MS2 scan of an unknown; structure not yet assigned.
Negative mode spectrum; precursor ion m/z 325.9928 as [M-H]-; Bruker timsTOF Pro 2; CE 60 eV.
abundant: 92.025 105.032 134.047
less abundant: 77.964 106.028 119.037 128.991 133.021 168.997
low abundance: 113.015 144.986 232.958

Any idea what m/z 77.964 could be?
NO2S-
Neutral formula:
C11H7ClFN5O2S
Note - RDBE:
10
SMILES:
O=S(=O)(Nc1nc2ncccn2n1)c1cc(F)ccc1Cl
Molecule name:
2-chloro-5-fluoro-N-{[1,2,4]triazolo[1,5-a]pyrimidin-2-yl}benzene-1-sulfonamide
